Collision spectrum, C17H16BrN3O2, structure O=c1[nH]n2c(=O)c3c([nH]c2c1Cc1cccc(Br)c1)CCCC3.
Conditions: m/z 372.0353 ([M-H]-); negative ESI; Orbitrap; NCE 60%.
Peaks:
strong (>30%): 78.918 [Br-] 41.998 [CNO-]
medium (5-30%): 203.068 [C10H9N3O2-] 193.959 174.066 [C9H8N3O-] 149.071
weak (<5%): 202.060 [C10H8N3O2-] 148.027 [C7H4N2O2-]
